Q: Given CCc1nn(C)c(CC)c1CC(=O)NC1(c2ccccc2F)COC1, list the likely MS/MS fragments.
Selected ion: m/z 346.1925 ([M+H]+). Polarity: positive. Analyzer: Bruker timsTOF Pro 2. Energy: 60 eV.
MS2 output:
strong (>30%): 151.123 [C9H15N2+] 123.092 [C7H11N2+]
medium (5-30%): 136.100 [C8H12N2+] 135.092 [C8H11N2+] 96.081 121.076 [C7H9N2+] 179.118 [C10H15N2O+]
weak (<5%): 138.072 [C8H9FN+] 82.066 77.039 109.076 [C6H9N2+] 70.066 [C4H8N+] 122.084 [C7H10N2+] 103.054 [C8H7+] 95.061 80.050
Collision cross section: 185.3
